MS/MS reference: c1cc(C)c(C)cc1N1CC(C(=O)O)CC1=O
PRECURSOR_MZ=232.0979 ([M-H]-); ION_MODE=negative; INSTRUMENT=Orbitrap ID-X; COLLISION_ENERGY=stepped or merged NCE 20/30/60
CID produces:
55.0186   5 (C3H3O-); 67.0186   6 (C4H3O-); 99.0084   76 (C4H3O3-); 120.0815   12 (C8H10N-); 146.0608   3 (C9H8NO-); 188.1075   99 (C12H14NO-); 202.0868   14 (C12H12NO2-); 232.0971   100 (C13H14NO3-)
